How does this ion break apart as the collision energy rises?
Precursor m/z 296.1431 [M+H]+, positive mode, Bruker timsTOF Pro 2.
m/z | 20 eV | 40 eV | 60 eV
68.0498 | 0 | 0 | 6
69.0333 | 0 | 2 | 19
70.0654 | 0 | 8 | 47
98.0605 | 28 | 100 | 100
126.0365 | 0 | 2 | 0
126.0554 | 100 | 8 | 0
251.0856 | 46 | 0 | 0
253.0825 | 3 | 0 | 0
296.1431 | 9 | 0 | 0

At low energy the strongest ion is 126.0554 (C6H8NO2+), but at high energy 98.0605 (C5H8NO+) outgrows it.
Question: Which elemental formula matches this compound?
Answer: C14H21N3O2S
Question: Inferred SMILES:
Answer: CN(C)C(CNC(=O)CN1CCCC1=O)c1cccs1
